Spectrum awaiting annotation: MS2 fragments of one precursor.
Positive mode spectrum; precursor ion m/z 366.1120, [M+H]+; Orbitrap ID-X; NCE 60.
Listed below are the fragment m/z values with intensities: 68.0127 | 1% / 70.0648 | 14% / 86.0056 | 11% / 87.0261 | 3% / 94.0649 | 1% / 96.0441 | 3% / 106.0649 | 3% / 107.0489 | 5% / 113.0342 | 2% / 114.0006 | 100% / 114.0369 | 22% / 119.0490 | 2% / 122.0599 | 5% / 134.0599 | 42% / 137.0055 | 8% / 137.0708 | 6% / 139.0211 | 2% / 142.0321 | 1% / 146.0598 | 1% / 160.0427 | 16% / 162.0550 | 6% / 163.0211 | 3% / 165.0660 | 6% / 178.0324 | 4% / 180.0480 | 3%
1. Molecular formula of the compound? C16H19N3O5S
2. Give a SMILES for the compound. CC1(C)SC2C(NC(=O)C(N)c3ccc(O)cc3)C(=O)N2C1C(=O)O
3. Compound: amoxicillin
4. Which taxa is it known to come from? Podophyllum peltatum, Arundo donax
